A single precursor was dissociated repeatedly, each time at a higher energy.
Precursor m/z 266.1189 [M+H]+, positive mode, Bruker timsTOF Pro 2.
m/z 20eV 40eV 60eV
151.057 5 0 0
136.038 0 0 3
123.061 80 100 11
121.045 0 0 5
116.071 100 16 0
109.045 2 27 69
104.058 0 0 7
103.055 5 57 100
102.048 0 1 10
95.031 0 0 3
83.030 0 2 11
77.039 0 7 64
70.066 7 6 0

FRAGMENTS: 123.061 C8H8F+; 116.071 C5H10NO2+; 109.045 C7H6F+
FORMULA: C14H16FNO3
SMILES: O=C(O)CN(C(=O)CCc1ccccc1F)C1CC1
